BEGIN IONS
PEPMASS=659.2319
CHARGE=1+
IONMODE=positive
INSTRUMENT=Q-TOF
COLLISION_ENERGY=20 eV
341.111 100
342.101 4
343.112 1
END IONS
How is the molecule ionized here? [2M+Na]+
Molecular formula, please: C16H18N2O5
Major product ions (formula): 341.111 C16H18N2NaO5+
